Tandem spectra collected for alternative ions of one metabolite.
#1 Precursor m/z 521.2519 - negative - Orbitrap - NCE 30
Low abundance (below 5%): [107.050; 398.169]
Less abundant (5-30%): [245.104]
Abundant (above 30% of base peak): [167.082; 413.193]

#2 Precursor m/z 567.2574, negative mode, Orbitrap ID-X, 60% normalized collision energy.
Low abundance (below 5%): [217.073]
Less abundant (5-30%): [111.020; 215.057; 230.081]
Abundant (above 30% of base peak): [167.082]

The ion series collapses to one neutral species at 522.2592 from 521.2519 as [M-H]-; 522.2592 from 567.2574 as [M+HCOO]-.
1. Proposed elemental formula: C27H34N6O5
2. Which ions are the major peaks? from the [M-H]- precursor, 413.193 C20H25N6O4-; 245.104 C12H13N4O2-; 167.082 C8H11N2O2-
3. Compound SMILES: COc1cc2nc(N3CCN(C(=O)OCc4ccccc4)C(C(=O)NC(C)(C)C)C3)nc(N)c2cc1OC
